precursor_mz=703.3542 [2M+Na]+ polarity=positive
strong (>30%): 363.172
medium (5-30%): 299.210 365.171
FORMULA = C17H28N2O3S
FRAGMENTS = 299.210 C17H28N2NaO+
RDBE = 5
SMILES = CC1(C)C2CCC13CS(=O)(=O)N(CC(=O)N1CCCCC1)C3C2
INSTRUMENT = Bruker timsTOF Pro 2
COLLISION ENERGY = 60 eV
CCS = 264.8
